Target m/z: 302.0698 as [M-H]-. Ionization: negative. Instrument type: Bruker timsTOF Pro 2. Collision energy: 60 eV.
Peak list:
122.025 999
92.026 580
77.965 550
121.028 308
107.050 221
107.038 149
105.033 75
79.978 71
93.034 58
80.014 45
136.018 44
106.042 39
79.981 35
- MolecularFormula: C12H17NO6S
- Structure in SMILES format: CCC(NS(=O)(=O)c1ccc(OC)cc1OC)C(=O)O
- Known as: (2R)-2-(2,4-dimethoxybenzenesulfonamido)butanoic acid
